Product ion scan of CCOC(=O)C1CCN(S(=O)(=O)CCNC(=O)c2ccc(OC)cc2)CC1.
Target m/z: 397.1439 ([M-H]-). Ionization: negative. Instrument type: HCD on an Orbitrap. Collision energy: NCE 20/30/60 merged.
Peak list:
tall [> 30 %]	220.064	156.102
medium [5–30 %]	188.038	150.055	108.996	64.970	63.962
short [≤ 5 %]	397.144	128.071	43.018	41.003
